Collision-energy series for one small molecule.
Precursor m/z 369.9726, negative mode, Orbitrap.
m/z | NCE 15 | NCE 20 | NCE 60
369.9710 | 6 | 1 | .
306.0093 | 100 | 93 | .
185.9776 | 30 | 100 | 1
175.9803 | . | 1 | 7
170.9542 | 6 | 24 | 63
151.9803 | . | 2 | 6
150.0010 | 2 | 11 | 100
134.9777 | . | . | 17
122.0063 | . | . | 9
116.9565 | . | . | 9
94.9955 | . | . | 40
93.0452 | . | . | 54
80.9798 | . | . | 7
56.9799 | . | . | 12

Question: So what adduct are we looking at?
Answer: [M-H]-
Question: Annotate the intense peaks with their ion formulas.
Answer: 150.0010 C7H4NOS-, 93.0452 C5H5N2-
Question: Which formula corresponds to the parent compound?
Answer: C13H10ClN3O4S2
Question: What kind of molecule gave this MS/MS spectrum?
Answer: Organic acids and derivatives > Carboxylic acids and derivatives > Amino acids, peptides, and analogues
Question: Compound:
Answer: Lornoxicam
Question: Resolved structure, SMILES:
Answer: c1c(Cl)sc2c1S(=O)(=O)N(C)C(C(=O)Nc1ccccn1)=C2O
